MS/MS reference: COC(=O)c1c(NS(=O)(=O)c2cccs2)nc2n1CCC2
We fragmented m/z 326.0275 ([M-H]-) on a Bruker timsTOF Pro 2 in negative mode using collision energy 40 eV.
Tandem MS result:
297.998=100  186.965=28  207.024=13  237.974=9  202.007=6  146.958=6  326.028=5  82.996=4  132.032=3  123.001=3  174.013=2  190.991=2  266.006=2  210.964=2
Collision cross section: 175.1
